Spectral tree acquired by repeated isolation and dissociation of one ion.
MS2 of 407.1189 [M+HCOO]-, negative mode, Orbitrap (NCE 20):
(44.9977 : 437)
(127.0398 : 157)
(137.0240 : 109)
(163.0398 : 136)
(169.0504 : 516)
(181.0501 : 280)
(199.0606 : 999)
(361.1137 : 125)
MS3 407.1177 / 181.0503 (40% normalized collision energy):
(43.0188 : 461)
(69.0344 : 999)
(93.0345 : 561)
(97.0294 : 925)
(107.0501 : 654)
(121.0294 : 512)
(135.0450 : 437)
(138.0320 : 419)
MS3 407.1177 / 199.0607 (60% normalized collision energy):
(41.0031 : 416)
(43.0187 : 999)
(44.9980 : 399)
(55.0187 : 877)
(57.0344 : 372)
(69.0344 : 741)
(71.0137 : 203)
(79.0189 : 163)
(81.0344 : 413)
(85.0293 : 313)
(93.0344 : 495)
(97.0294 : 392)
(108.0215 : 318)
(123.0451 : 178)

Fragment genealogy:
C16H23O12-, minus C7H14O8 gives C9H9O4-
C16H23O12-, minus C7H12O7 gives C9H11O5-
Top-ranked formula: C15H22O10. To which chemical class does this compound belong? Carbohydrates and carbohydrate conjugates. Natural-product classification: Terpenoids / Monoterpenoids. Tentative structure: C1=CC2C(O)C3OC3(CO)C2C(OC2OC(CO)C(O)C(O)C2O)O1. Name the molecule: Catalpol. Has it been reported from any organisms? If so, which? Rehmannia glutinosa, Argylia radiata and others.
